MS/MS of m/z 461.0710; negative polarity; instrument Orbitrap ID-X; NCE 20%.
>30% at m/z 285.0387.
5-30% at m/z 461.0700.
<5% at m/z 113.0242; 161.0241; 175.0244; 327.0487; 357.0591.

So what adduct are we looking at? [M-H]-
Give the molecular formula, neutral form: C21H18O12
Formula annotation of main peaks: 285.0387 C15H9O6-; 113.0242 C5H5O3-
What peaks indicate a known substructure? 113.0242 = hexuronic-acid or hexose ring fragment
To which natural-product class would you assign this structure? Shikimates and Phenylpropanoids > Flavonoids > Flavones
Propose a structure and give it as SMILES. O=C(O)C1OC(Oc2cc(O)c3c(=O)cc(-c4ccc(O)c(O)c4)oc3c2)C(O)C(O)C1O
What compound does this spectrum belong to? Luteolin-7-glucuronide
